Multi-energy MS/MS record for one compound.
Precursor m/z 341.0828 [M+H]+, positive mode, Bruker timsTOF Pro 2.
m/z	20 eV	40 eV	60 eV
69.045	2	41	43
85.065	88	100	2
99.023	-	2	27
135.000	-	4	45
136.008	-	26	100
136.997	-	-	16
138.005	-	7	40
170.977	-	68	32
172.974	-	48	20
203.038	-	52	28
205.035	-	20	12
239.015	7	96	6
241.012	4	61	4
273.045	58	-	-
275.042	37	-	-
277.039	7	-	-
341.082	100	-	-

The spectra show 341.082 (C16H19Cl2N2O2+) as the strongest signal at low energy, with 136.008 (C8H5Cl+) taking its place at high energy.
Peak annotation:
273.045 C13H15Cl2O2+; 239.015 C11H9Cl2N2+; 203.038 C10H13Cl2+; 170.977 C8H5Cl2+; 136.008 C8H5Cl+; 135.000 C8H4Cl+; 85.065 C5H9O+; 69.045 C3H5N2+
Candidate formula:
C16H18Cl2N2O2
Structural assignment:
CC(C)CC(=O)OC(Cn1ccnc1)c1ccc(Cl)cc1Cl
What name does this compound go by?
1-(2,4-dichlorophenyl)-2-(1H-imidazol-1-yl)ethyl 3-methylbutanoate
